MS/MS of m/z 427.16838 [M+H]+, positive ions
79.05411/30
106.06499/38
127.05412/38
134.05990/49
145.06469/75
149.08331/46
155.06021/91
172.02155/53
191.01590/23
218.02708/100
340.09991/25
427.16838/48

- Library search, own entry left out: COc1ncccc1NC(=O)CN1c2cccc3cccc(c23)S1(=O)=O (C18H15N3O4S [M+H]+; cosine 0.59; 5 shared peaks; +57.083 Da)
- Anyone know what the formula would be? C23H26N2O4S
- Give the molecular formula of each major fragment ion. 218.02708 C11H8NO2S+; 172.02155 C10H6NS+; 145.06469 C10H9O+
- SMILES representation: COc1cccc(C(CNS(=O)(=O)c2cccc3ccccc23)N2CCOCC2)c1
- Which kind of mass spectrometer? Orbitrap ID-X, MSn scans merged into one pseudo-MS2
- Energy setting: merged NCE 20/30/40/60
